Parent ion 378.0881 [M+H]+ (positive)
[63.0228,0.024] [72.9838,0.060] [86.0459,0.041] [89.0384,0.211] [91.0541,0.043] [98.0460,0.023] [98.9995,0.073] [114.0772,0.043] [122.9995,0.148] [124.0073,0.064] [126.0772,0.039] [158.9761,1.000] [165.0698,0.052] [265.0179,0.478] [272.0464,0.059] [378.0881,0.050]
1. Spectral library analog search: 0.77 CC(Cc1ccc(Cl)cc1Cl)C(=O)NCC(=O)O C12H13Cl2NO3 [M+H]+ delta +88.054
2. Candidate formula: C17H17Cl2N5O
3. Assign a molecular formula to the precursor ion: C17H18Cl2N5O+
4. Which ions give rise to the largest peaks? 265.0179 C14H11Cl2O+, 158.9761 C7H5Cl2+, 124.0073 C7H5Cl+, 122.9995 C7H4Cl+, 89.0384 C7H5+
5. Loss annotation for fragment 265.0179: C3H7N5
6. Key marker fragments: 91.0541 = benzyl/tropylium
7. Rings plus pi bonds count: 11
8. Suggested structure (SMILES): C(C)n1nnc(NCc2ccccc2OCc2ccc(Cl)cc2Cl)n1
9. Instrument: Orbitrap ID-X, MSn scans merged into one pseudo-MS2
10. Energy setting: stepped or merged NCE 15/20/40/60
